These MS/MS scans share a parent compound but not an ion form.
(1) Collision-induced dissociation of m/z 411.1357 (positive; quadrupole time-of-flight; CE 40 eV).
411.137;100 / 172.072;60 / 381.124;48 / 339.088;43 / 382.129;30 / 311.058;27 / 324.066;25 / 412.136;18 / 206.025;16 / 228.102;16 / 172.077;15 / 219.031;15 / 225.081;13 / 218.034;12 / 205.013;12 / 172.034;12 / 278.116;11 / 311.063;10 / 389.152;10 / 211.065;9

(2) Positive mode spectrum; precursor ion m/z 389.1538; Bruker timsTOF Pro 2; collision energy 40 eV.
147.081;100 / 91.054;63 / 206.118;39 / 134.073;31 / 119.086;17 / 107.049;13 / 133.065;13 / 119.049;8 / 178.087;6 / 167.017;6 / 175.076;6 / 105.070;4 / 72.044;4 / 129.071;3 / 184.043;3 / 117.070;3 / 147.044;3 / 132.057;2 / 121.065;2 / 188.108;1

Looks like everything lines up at 388.1465 from 411.1357 as [M+Na]+, 388.1465 from 389.1538 as [M+H]+ neutral.
Formula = C20H24N2O4S
Fragments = from the [M+Na]+ precursor, 382.129 C19H23N2NaO3S+; 381.124 C19H22N2NaO3S+; 324.066 C16H15NNaO3S+; 206.025 C8H9NNaO2S+; 172.072 C9H11NNaO+
Smiles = CCC(NC(=O)c1cc2c(s1)CCOC2)c1ccccc1OCC(=O)NC
Name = N-(1-{2-[(methylcarbamoyl)methoxy]phenyl}propyl)-4H,6H,7H-thieno[3,2-c]pyran-2-carboxamide
